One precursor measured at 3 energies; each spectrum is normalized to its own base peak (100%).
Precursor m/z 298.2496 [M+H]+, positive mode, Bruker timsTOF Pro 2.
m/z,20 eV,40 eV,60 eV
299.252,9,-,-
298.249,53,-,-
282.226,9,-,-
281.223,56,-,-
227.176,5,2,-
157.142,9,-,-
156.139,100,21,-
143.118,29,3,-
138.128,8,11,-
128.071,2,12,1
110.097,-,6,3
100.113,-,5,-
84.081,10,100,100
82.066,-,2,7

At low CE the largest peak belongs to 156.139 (C9H18NO+); by high CE, 84.081 (C5H10N+) is largest.
{"fragments": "281.223 C16H29N2O2+, 156.139 C9H18NO+, 143.118 C7H15N2O+, 138.128 C9H16N+, 128.071 C6H10NO2+, 84.081 C5H10N+", "formula": "C16H31N3O2", "smiles": "CCC(N)(CC)CNC(=O)N1CCCC(OC2CCC2)C1"}
